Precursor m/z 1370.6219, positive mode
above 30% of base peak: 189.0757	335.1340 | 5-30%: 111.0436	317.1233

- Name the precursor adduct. [M+NH4]+
- Mass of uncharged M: 1352.5885
- Best-fit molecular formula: C62H96O32
- Best-matching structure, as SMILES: CC(=O)OC1C(C)OC(OC(=O)C23CCC4(C)C(=CCC5C6(C)CC(O)C(OC7OC(C(=O)O)C(O)C(O)C7O)C(C)(C(=O)O)C6CCC54C)C2CC(C)(C)CC3O)C(OC2OC(C)C(O)C(OC3OC(CO)C(O)C(O)C3O)C2O)C1OC1OC(CO)C(O)C(O)C1O
- Which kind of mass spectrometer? Orbitrap ID-X
- Collision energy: 15% (normalized)
